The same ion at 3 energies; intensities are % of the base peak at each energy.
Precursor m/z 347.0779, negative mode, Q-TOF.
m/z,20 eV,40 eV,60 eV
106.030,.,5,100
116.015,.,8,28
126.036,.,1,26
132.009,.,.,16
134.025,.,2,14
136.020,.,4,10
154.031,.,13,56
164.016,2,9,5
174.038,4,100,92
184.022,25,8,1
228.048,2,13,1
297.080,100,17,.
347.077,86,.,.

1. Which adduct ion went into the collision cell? [M-H]-
2. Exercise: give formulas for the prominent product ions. 297.080 C12H11F2N4O3-; 228.048 C10H8F2NO3-; 184.022 C8H4F2NO2-; 174.038 C7H6F2NO2-; 154.031 C7H5FNO2-
3. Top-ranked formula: C13H12F4N4O3
4. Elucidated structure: CC(C(=O)Nc1ccc(OC(F)F)cc1OC(F)F)n1cncn1
